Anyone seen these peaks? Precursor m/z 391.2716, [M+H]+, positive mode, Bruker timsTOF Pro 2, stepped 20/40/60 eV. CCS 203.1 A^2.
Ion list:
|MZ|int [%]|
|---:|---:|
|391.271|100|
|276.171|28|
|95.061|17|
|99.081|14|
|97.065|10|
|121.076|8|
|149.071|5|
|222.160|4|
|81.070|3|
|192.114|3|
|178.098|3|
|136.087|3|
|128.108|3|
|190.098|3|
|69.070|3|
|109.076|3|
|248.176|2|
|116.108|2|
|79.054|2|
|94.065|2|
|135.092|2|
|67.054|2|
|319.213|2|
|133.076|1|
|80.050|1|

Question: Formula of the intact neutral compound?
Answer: C21H34N4O3
Question: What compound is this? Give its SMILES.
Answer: Cn1cc(C2CN(CC3CCOCC3)CC2C(=O)N2CCOCC2(C)C)cn1
